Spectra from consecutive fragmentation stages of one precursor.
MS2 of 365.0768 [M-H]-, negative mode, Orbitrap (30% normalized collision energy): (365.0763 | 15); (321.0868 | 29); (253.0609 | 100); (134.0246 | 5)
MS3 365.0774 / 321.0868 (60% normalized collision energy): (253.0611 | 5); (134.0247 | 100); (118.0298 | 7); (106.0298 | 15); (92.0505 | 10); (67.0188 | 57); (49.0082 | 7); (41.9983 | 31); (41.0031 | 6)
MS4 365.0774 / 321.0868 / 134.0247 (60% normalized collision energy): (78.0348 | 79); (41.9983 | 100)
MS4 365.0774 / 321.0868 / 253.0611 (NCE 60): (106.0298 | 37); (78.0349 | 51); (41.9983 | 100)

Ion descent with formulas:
C19H13N2O6-, minus CO2 gives C18H13N2O4-, minus C11H9NO2 gives C7H4NO2-
C19H13N2O6-, minus CO2 gives C18H13N2O4-, minus C4H4O gives C14H9N2O3-
Q: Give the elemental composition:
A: C19H14N2O6
Q: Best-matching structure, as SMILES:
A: O=C(Nc1ccc(O)c(C(=O)O)c1)c1cccc(NC(=O)c2ccco2)c1
